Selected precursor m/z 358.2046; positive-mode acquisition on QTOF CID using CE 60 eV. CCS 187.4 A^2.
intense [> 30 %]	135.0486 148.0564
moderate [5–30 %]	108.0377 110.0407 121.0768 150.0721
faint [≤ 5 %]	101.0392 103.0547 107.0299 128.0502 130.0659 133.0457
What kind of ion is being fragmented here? [M+H]+
Which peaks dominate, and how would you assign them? 150.0721 C9H9FN+; 148.0564 C9H7FN+; 135.0486 C8H6FN+
Formula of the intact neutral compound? C19H24FN5O
Sum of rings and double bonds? 10
What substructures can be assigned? lactam, secondary amine, pyridine, pyrazole, aryl fluoride
Deduced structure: CN1C(=O)CC(CNC(c2cncc(F)c2)C2CC2)C1c1cnn(C)c1
